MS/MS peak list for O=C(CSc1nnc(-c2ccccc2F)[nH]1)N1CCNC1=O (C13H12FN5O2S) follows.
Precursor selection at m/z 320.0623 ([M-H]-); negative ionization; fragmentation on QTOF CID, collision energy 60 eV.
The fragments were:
[81.975]=19  [84.986]=16  [112.982]=3  [134.041]=23  [142.042]=7  [144.999]=7  [158.006]=9  [162.047]=100  [165.005]=46  [178.012]=8  [194.019]=33  [203.073]=12.
